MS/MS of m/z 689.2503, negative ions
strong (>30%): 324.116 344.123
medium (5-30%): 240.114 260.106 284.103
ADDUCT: [2M-H]-
FORMULA: C15H18F3N3O3
FRAGMENTS: 344.123 C15H17F3N3O3-; 324.116 C15H16F2N3O3-; 240.114 C14H14N3O-
SMILES: O=C(CC(F)(F)F)NCC1CCCN(c2cccc(C(=O)O)n2)C1
INSTRUMENT: Bruker timsTOF Pro 2
COLLISION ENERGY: stepped 20/40/60 eV
CCS: 255.3
